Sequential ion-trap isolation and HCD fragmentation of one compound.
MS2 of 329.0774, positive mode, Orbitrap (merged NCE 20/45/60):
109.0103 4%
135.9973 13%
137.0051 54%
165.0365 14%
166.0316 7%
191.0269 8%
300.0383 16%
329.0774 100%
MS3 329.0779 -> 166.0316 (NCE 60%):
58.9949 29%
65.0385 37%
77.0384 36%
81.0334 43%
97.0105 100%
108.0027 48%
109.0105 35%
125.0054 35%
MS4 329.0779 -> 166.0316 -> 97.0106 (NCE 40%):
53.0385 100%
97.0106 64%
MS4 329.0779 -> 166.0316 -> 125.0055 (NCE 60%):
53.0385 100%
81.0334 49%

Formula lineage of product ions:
C17H17N2OS2+ -(C9H9NS)-> C8H8NOS+ -(C2H3N)-> C6H5OS+
How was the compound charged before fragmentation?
[M+H]+
Based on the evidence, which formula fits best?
C17H16N2OS2
Identify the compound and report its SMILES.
CCSc1cccc(C(=O)Nc2ccc3nc(C)sc3c2)c1
